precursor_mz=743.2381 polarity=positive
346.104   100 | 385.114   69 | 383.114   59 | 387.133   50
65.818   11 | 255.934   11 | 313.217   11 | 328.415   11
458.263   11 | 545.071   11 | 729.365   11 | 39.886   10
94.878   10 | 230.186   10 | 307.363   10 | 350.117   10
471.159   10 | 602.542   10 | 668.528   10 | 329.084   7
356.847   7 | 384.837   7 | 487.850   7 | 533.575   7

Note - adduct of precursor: [2M+Na]+. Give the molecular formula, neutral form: C19H21ClN2O3. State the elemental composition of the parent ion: C38H42Cl2N4NaO6+. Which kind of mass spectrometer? Bruker timsTOF Pro 2. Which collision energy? 20/40/60 eV combined. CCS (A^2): 248.0.
